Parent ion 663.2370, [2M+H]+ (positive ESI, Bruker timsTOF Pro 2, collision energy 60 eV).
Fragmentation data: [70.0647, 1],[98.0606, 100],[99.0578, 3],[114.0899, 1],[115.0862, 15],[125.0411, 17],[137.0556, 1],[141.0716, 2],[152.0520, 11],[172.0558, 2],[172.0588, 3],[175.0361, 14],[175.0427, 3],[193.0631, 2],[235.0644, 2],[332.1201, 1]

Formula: C14H16F3N3O3
Precursor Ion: C28H33F6N6O6+
Groups: lactam; urea; benzene ring; aryl fluoride
Smiles: CN1CC(NC(=O)NCc2cc(F)ccc2OC(F)F)CC1=O
